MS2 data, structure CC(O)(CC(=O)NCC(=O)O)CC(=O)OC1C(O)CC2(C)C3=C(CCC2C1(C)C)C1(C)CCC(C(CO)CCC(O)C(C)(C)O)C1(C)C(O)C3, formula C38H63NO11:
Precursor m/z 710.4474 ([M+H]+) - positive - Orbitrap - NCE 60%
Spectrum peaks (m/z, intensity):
strong (>30%): 138.0547 [C7H8NO2+] 109.0281 [C6H5O2+]
medium (5-30%): 76.0390 [C2H6NO2+] 166.0499 [C8H8NO3+] 156.0653 [C7H10NO3+] 99.0438 [C5H7O2+] 127.0387 [C6H7O3+] 110.0598 [C6H8NO+] 103.0387 [C4H7O3+] 157.1010 [C12H13+] 119.0852 [C9H11+] 159.1167 [C12H15+] 53.0384 [C4H5+] 105.0696 [C8H9+] 171.1168 [C13H15+]
weak (<5%): 93.0697 [C7H9+]
